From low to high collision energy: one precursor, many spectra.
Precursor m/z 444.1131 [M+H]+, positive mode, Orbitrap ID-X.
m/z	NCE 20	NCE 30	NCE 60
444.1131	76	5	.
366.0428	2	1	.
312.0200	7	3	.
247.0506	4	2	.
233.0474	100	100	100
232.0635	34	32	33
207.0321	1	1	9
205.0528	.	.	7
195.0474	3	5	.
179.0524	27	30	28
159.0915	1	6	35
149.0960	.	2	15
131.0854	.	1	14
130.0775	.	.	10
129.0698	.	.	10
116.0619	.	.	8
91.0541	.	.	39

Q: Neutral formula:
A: C22H22ClN3O3S
Q: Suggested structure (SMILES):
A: c1(Cl)ccc(-c2ccc(=O)n(CCNS(=O)(=O)c3ccc4c(c3)CCCC4)n2)cc1
